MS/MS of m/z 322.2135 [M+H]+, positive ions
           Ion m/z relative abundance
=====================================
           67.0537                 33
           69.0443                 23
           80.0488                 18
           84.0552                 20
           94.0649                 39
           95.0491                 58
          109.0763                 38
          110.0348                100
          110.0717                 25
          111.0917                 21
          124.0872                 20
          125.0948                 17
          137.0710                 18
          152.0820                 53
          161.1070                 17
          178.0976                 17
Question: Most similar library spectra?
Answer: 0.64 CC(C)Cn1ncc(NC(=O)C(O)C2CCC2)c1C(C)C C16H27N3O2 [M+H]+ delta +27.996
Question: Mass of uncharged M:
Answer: 321.2052
Question: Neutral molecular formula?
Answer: C17H27N3O3
Question: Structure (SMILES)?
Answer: CC(C)Cn1ncc(NC(=O)C2(C(=O)O)CCCC2)c1C(C)C
Question: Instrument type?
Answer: Bruker timsTOF Pro 2
Question: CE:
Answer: 60 eV
Question: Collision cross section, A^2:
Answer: 181.0
